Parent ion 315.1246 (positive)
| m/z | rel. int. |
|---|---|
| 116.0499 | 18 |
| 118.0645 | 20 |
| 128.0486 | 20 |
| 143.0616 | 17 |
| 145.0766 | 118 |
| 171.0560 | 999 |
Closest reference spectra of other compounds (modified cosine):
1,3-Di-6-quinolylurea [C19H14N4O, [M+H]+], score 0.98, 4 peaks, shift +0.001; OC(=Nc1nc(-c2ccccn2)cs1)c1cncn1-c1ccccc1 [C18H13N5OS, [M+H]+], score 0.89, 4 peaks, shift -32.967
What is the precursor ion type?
[M+H]+
Suggest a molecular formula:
C19H14N4O
Assigned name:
1,3-bis(quinolin-3-yl)urea
Predicted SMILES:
O=C(Nc1cnc2ccccc2c1)Nc1cnc2ccccc2c1
Instrument:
Bruker timsTOF Pro 2
Collision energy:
40 eV
Collision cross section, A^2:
181.1
